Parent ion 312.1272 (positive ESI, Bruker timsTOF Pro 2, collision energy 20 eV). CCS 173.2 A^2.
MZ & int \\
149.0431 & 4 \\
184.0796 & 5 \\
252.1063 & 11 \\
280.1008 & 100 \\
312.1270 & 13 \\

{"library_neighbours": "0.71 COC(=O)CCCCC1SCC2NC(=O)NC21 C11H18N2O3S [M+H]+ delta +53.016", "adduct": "[M+H]+", "formula": "C15H21NO4S", "precursor_ion": "C15H22NO4S+", "fragments": "280.1008 C14H18NO3S+; 252.1063 C13H18NO2S+; 184.0796 C9H14NOS+", "smiles": "COC(=O)CCCC(=O)N1CC(CO)C(c2ccsc2)C1"}
